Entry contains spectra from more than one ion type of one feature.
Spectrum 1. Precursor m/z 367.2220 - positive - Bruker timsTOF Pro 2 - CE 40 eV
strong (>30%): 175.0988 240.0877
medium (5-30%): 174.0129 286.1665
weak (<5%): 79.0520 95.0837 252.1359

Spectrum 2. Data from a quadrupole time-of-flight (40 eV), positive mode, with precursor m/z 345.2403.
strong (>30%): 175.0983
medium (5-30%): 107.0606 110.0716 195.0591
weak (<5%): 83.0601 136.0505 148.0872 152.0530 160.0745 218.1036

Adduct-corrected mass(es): 344.2328 from 367.2220 as [M+Na]+, 344.2330 from 345.2403 as [M+H]+.
1. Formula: C18H28N6O
2. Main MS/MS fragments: from the [M+H]+ precursor, 218.1036 C10H12N5O+, 175.0983 C9H11N4+, 110.0716 C5H8N3+, 107.0606 C6H7N2+, 83.0601 C4H7N2+
3. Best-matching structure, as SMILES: c1(C(NC(=O)NC2(C)C(C)(C)C2(C)C)c2nccn2C)nccn1C
